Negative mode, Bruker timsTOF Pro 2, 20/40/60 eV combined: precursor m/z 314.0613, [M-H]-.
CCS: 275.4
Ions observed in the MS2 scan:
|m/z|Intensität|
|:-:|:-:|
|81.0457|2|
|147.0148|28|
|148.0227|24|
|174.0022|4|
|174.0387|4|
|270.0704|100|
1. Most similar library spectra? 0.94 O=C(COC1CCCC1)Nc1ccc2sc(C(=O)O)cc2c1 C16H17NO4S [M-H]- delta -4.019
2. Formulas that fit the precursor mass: C9H12F3N3O6 (+2.4 ppm), C15H13N3O3S (+2.6 ppm), C12H11F6NO2 (-2.6 ppm); 62 CHNOPSFCl formulas within 10 ppm
3. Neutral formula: C15H13N3O3S
4. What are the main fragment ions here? 270.0704 C14H12N3OS-, 148.0227 C8H6NS-, 147.0148 C8H5NS-
5. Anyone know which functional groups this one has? carboxylic acid, amide, benzene ring, thiophene, pyrazole
6. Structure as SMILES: Cc1c(C(=O)Nc2ccc3sc(C(=O)O)cc3c2)cnn1C
